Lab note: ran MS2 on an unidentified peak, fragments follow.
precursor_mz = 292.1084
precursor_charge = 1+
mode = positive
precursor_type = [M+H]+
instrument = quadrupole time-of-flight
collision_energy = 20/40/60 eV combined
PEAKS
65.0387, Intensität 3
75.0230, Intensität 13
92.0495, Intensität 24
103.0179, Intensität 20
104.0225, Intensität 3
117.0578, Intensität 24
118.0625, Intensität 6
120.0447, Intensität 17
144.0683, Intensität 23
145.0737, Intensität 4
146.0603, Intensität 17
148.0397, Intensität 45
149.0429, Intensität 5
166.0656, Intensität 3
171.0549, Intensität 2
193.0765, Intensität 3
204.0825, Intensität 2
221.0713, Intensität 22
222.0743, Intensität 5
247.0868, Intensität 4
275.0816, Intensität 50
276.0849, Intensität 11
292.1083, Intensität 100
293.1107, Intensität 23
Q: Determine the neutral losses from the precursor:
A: H3N (ammonia) to 275.0816, CH3NO (formamide (or NH3 + CO)) to 247.0868
Q: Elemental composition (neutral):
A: C17H13N3O2
Q: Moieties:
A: amide, benzene ring, pyridine
Q: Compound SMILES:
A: c1ccnc2cccc(NC(=O)c3cccc(C(N)=O)c3)c12
